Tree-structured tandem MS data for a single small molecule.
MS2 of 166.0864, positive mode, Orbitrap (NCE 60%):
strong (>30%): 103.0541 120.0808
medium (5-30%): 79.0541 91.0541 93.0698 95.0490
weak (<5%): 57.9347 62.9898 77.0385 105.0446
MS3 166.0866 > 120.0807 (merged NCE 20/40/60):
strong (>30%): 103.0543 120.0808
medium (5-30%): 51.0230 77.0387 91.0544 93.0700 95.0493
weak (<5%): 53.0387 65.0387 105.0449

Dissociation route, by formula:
C9H12NO2+ -(CH2O2)-> C8H10N+
What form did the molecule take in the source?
[M+H]+
Which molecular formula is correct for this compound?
C9H11NO2
What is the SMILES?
NC(Cc1ccccc1)C(=O)O
Substance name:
phenylalanine
